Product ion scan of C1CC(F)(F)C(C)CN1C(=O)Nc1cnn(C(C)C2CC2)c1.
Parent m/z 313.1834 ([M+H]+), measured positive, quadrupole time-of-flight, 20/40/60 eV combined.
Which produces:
#mass/charge  Int. (%)
245.122  100
110.035  20
313.184  18
178.098  14
116.088  10
136.094  7
69.071  5
162.073  4
Ion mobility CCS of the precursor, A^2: 180.2
